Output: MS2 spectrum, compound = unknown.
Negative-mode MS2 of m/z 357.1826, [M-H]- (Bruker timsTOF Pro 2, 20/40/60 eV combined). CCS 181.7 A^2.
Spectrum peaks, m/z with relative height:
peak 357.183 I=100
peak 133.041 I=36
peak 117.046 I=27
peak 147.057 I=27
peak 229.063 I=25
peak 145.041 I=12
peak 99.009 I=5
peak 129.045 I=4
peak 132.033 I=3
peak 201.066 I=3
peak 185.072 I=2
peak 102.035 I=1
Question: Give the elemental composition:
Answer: C20H26N2O4
Question: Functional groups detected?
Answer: ester; amide; lactam; benzene ring; long alkyl chain
Question: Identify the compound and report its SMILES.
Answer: O=C1CN(C(=O)CCC(=O)OC2CCCCCCC2)c2ccccc2N1
